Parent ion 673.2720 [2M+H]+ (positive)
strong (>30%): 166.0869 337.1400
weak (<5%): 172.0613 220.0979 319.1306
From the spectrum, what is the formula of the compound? C16H20N2O6
Which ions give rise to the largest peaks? 337.1400 C16H21N2O6+; 172.0613 C7H10NO4+; 166.0869 C9H12NO2+
Which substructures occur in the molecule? carboxylic acid; amide; lactam; methoxy; benzene ring
Suggested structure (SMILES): COc1cc(OC)cc(N2CC(C(=O)NCCC(=O)O)CC2=O)c1
MS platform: Bruker timsTOF Pro 2
Energy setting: 20/40/60 eV combined
Collision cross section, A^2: 249.3
